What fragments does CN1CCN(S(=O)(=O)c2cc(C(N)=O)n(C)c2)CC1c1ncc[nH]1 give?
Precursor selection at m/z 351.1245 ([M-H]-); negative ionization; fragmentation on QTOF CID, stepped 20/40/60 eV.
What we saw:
strong (>30%): 308.120 [C13H18N5O2S-] 351.126 [C14H19N6O3S-]
medium (5-30%): 107.049 122.072 [C6H8N3-] 144.012 [C5H6NO2S-]
weak (<5%): 80.051 [C5H6N-] 159.022 309.119
CCS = 172.4
